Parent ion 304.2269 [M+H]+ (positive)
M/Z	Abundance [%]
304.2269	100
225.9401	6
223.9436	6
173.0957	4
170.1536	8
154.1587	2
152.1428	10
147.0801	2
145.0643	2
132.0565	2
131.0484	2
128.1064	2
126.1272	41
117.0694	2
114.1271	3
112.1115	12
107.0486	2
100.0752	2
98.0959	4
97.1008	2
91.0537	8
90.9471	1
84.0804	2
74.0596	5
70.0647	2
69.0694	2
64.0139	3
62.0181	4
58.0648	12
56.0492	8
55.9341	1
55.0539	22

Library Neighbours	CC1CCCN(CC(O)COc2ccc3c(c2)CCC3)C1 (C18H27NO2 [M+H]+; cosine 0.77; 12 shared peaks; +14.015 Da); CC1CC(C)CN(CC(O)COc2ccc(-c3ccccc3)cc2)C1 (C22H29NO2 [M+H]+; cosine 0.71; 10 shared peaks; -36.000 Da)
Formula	C19H29NO2
Precursor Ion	C19H30NO2+
Fragments	170.1536 C10H20NO+; 152.1428 C10H18N+; 126.1272 C8H16N+; 112.1115 C7H14N+; 91.0537 C7H7+; 58.0648 C3H8N+; 56.0492 C3H6N+; 55.0539 C4H7+
Smiles	C=CCc1ccccc1OCC(O)CN1C(C)CCCC1C
Instrument	Orbitrap ID-X
Collision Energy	stepped or merged NCE 20/45/60
